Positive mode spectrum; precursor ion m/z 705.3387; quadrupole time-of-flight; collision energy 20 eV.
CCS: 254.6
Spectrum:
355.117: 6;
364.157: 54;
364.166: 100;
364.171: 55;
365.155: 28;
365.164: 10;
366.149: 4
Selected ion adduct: [2M+Na]+. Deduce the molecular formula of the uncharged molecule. C19H23N3O3. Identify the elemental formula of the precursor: C38H46N6NaO6+.
